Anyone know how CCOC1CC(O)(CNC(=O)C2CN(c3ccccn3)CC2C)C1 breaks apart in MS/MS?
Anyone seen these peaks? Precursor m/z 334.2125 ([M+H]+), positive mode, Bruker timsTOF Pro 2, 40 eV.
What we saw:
strong (>30%): 189.1028
medium (5-30%): 161.1080 171.0925
weak (<5%): 107.0609 144.0813 146.0843 159.0928 174.0795
Ion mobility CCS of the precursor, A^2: 186.1
